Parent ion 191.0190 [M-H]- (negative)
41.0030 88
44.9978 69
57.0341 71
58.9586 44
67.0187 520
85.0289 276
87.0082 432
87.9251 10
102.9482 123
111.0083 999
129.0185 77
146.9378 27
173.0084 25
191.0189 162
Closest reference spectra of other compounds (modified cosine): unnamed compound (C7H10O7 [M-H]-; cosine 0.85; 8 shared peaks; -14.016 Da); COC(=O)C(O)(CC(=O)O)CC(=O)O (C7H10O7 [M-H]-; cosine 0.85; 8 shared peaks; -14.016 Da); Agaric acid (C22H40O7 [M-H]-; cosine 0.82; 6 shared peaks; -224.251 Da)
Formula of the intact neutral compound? C6H8O7
What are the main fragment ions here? 111.0083 C5H3O3-; 87.0082 C3H3O3-; 67.0187 C4H3O-
Name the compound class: Carboxylic acids and derivatives / Tricarboxylic acids and derivatives
List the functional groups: carboxylic acid, alcohol
In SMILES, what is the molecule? O=C(O)CC(O)(CC(=O)O)C(=O)O
Putative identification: citric acid
Which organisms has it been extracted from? Caenorhabditis elegans, Aronia melanocarpa, Vaccinium macrocarpon, Punica granatum and others
Which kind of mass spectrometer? Orbitrap ID-X, MSn scans merged into one pseudo-MS2
Energy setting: stepped or merged NCE 20/30/40/60
